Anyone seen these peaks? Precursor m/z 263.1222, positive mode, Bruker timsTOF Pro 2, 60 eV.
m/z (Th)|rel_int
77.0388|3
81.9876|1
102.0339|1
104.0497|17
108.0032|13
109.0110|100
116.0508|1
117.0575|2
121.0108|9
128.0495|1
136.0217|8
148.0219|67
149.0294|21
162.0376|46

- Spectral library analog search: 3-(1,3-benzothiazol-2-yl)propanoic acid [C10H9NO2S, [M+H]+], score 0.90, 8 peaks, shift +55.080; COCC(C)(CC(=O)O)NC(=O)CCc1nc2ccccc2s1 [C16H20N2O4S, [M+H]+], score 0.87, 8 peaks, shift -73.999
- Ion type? [M+H]+
- Formulas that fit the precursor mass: C14H18N2OS (+3.6 ppm), C13H20ClFO2 (+5.1 ppm), C12H20FO3P (+5.8 ppm), C16H19ClO (+9.5 ppm), C7H15FN8S (+9.5 ppm); 19 CHNOPSFCl formulas within 10 ppm
- Predicted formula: C14H18N2OS
- Substructure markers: 77.0388 = phenyl
- Proposed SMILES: C(Cc1nc2ccccc2s1)C(=O)NC(C)CC
